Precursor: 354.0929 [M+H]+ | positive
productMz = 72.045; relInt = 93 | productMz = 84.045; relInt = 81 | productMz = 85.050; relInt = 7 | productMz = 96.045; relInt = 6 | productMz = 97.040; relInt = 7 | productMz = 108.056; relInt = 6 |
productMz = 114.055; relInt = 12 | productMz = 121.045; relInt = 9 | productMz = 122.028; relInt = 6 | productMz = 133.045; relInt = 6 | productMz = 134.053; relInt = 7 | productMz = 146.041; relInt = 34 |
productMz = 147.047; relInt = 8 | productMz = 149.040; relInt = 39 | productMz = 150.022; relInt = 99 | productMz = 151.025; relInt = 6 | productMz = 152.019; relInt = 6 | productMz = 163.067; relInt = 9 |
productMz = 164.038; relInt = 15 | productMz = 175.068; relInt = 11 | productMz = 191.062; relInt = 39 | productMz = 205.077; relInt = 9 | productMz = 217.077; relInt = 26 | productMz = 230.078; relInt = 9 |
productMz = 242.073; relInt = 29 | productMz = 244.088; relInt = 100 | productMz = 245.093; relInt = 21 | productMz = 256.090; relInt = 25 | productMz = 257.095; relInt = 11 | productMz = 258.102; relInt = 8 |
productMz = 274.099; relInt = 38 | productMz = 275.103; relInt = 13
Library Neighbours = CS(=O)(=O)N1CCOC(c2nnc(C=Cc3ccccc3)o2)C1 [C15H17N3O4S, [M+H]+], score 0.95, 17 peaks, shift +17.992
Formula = C15H16FN3O4S
Smiles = CS(=O)(=O)N1CCOC(c2nnc(C=Cc3ccc(F)cc3)o2)C1
Name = 2-{5-[2-(4-fluorophenyl)ethenyl]-1,3,4-oxadiazol-2-yl}-4-methanesulfonylmorpholine
Instrument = Bruker timsTOF Pro 2
Collision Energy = 40 eV
Ccs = 181.0
